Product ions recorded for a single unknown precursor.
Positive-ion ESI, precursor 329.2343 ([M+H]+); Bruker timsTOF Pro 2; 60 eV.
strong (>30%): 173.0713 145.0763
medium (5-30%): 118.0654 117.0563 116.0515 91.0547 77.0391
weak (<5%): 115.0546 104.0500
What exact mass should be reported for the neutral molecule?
328.2263
Deduce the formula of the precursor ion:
C19H29N4O+
What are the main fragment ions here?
173.0713 C10H9N2O+; 145.0763 C9H9N2+; 116.0515 C8H6N+; 91.0547 C7H7+; 77.0391 C6H5+
m/z 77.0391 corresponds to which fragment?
C6H5+
Assign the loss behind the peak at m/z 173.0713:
C9H20N2
Deduce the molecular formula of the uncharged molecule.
C19H28N4O
Degree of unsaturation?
8
Notes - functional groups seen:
amide; tertiary amine; pyridine; pyrrolidine; pyrazole
Report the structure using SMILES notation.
CCCN1CC(NC(=O)c2cnn3c(C)c(C)ccc23)C(C)(C)C1
